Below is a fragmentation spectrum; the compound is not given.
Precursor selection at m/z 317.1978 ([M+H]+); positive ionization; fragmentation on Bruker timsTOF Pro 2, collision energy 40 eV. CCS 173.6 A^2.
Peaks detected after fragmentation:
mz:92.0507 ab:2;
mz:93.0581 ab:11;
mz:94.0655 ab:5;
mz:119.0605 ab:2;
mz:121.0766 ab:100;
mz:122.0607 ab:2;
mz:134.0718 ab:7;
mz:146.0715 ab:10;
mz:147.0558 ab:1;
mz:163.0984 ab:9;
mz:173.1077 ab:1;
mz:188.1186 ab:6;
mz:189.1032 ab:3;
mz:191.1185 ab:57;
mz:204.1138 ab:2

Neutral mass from [M+H]+: 317.1978 - 1.0073 = 316.1905 Da.
There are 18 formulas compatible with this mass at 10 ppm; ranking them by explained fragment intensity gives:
C17H24N4O2 +1.9 ppm, 100%
C10H21FN10O +6.8 ppm, 95%
C12H22F2N8 -9.6 ppm, 89%
C10H24N10S -0.3 ppm, 88%
Fragment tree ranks C17H24N4O2 first (+1.9 ppm, RDBE 8).
Given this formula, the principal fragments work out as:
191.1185 C11H15N2O+, loss of C6H10N2O
163.0984 C8H11N4+, loss of C9H14O2
146.0715 C8H8N3+, loss of C9H17NO2
121.0766 C7H9N2+, loss of C10H16N2O2
93.0581 C6H7N+, loss of C11H18N3O2
The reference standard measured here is N-[3-({[5-(2-methylpropyl)-1,2,4-oxadiazol-3-yl]methyl}amino)phenyl]butanamide, C17H24N4O2, c1ccc(NCc2noc(CC(C)C)n2)cc1NC(=O)CCC.
